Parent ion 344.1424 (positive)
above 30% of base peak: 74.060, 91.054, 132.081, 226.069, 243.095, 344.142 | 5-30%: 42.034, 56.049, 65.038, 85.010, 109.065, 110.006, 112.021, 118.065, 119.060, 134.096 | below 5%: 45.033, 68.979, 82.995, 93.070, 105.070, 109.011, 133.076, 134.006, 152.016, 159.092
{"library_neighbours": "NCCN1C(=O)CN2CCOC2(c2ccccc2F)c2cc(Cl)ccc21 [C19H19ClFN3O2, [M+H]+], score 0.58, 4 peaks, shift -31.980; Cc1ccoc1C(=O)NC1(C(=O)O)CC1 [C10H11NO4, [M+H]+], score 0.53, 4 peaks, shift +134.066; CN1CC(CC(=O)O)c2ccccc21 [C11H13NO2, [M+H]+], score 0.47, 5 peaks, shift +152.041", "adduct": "[M+H]+", "formula": "C18H21N3O2S", "groups": "amide, alcohol, secondary amine, benzene ring, thiophene", "smiles": "Cc1ccc(C2=NN(C(=O)CNCCO)C(c3cccs3)C2)cc1", "instrument": "Orbitrap ID-X, MSn scans merged into one pseudo-MS2", "collision_energy": "NCE 20/30/40/60 merged"}
